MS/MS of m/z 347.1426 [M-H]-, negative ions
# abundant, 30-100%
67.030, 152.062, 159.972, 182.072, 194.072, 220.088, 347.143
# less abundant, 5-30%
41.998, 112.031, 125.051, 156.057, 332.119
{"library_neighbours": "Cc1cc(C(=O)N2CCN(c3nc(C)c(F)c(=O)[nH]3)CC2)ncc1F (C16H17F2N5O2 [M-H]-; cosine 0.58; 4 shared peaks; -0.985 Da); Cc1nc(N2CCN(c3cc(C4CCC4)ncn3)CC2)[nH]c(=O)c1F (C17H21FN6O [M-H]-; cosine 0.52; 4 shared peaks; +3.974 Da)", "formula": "C16H18F2N6O", "fragments": "332.119 C15H14F2N6O-, 156.057 C9H6N3-, 112.031 C4H3FN3-, 41.998 CNO-", "diagnostic_ions": "41.998 = cyanate", "smiles": "CCc1nc(N2CC3CN(c4ncc(F)cn4)CC3C2)[nH]c(=O)c1F", "instrument": "Orbitrap ID-X", "collision_energy": "60% (normalized)"}
